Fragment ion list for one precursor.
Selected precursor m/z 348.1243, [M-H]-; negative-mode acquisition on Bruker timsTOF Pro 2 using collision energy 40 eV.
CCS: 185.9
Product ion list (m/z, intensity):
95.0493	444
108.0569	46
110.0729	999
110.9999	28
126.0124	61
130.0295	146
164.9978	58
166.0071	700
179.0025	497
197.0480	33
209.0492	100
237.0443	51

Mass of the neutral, [M-H]- basis: 348.1243 + 1.0073 = 349.1316 Da
Of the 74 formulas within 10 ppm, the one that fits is C16H20ClN5O2 (+2.9 ppm, RDBE 9).
Given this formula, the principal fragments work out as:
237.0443 C11H10ClN2O2-, loss of C5H9N3
209.0492 C10H10ClN2O-, loss of C6H9N3O
197.0480 C9H10ClN2O-, loss of C7H9N3O
179.0025 C8H4ClN2O-, loss of C8H15N3O
166.0071 C8H5ClNO-, loss of C8H14N4O
130.0295 C8H4NO-, loss of C8H15ClN4O
126.0124 C6H5ClN-, loss of C10H14N4O2
110.0729 C5H8N3-, loss of C11H11ClN2O2
108.0569 C5H6N3-, loss of C11H13ClN2O2
Bond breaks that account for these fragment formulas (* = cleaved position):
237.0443 *C(=O)CNc1cc(Cl)ccc1C(=O)NCC
209.0492 *CNc1cc(Cl)ccc1C(=O)NCC
197.0480 *Nc1cc(Cl)ccc1C(=O)NCC
126.0124 *Nc1cc(Cl)ccc1*
Hit: 4-chloro-2-({[(1,3-dimethyl-1H-pyrazol-5-yl)carbamoyl]methyl}amino)-N-ethylbenzamide, C16H20ClN5O2, CCNC(=O)c1ccc(Cl)cc1NCC(=O)Nc1cc(C)nn1C
